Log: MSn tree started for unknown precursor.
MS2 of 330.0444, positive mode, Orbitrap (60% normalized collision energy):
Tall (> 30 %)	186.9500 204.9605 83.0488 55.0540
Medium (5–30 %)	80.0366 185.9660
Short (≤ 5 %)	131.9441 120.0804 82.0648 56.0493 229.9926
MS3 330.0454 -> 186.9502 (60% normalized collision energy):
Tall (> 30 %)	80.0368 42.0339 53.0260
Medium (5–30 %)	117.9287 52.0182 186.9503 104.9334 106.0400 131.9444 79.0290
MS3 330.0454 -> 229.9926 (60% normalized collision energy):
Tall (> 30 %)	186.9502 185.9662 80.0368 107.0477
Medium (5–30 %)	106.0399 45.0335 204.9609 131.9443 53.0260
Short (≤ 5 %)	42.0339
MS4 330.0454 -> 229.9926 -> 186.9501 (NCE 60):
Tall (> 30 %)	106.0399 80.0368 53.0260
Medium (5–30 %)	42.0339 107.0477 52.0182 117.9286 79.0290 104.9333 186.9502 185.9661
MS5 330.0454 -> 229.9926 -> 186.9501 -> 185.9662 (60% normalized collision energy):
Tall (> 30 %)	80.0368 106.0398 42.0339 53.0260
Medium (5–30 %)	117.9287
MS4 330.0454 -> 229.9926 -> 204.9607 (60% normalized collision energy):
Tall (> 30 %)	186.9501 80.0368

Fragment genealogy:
C12H17BrN3O3+ -(C7H13NO2)-> C5H4BrN2O+
C12H17BrN3O3+ -(C5H8O2)-> C7H9BrN3O+ -(C2H5N)-> C5H4BrN2O+
Precursor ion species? [M+H]+
What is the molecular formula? C12H16BrN3O3
Q: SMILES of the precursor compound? Cn1cc(Br)c(C(=O)N2CCOC3(CCOC3)C2)n1
